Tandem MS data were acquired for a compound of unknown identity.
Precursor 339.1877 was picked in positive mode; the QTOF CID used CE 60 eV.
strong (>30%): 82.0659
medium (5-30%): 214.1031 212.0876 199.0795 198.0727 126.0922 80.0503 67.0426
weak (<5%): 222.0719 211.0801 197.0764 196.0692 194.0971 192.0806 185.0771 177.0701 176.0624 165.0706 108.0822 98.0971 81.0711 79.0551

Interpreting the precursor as [M+H]+ gives M = 339.1877 - 1.0073, i.e. 338.1804 Da.
My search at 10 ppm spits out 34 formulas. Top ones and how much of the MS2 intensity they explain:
C12H26N4O7 +0.8 ppm, 85%
C21H23FN2O +2.9 ppm, 96%
C14H31N2O3PS +3.3 ppm, 91%
C13H27FN4O3S +4.8 ppm, 93%
C9H26N10S2 +6.2 ppm, 86%
C21H23FN2O explains the most fragment signal, so it is taken as the formula (+2.9 ppm, 11 rings plus double bonds).
Explained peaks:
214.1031 C14H13FN+, loss of C7H11NO
212.0876 C14H11FN+, loss of C7H13NO
199.0795 C13H10FN+, loss of C8H14NO
198.0727 C13H9FN+, loss of C8H15NO
126.0922 C7H12NO+, loss of C14H12FN
82.0659 C5H8N+, loss of C16H16FNO
67.0426 C4H5N+, loss of C17H19FNO
Fragment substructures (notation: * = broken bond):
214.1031 *N1CCc2cc(-c3cccc(F)c3)ccc21
212.0876 *N1CCc2cc(-c3cccc(F)c3)ccc21
126.0922 *C(=O)CCC1CCNC1
82.0659 *CC1CCNC1
Best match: O=C(CCC1CCNC1)N1CCc2cc(-c3cccc(F)c3)ccc21 [C21H23FN2O]
Other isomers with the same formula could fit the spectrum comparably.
